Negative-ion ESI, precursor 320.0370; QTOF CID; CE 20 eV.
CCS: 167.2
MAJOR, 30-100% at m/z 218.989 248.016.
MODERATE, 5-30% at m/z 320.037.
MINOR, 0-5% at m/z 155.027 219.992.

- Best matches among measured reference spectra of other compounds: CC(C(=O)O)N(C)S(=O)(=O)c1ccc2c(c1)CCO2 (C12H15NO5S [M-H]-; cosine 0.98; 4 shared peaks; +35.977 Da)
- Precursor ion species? [M-H]-
- Which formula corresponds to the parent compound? C12H16ClNO5S
- Propose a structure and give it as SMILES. COCc1cc(Cl)cc(S(=O)(=O)N(C)C(C)C(=O)O)c1
